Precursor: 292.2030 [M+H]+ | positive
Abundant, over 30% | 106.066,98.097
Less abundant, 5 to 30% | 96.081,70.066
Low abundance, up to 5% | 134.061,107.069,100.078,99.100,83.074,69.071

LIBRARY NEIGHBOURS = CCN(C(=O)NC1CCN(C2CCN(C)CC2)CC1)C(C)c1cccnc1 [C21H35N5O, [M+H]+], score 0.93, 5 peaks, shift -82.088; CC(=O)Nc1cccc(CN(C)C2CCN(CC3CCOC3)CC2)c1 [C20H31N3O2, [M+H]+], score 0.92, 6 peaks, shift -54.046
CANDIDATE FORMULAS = C13H26FN3O3 (-0.3 ppm), C16H25N3O2 (+3.6 ppm), C13H29N3O2S (-8.0 ppm), C11H23F2N7 (-8.8 ppm); 9 CHNOPSFCl formulas within 10 ppm
FORMULA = C16H25N3O2
SMILES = CN1CCC(N(CCO)C(=O)CCc2ccncc2)CC1
NAME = N-(2-hydroxyethyl)-N-(1-methylpiperidin-4-yl)-3-(pyridin-4-yl)propanamide
INSTRUMENT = Bruker timsTOF Pro 2
COLLISION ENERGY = 40 eV
CCS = 166.8
